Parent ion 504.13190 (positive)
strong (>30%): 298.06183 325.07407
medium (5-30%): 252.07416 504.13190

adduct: [M+Na]+
formula: C23H23N5O5S
rdbe: 15
smiles: c1ccc(-n2c(=O)c(NC(=O)CSc3nnc(-c4ccc(OC)c(OC)c4)o3)c(C)n2C)cc1
instrument: Orbitrap ID-X
collision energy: 45% (normalized)
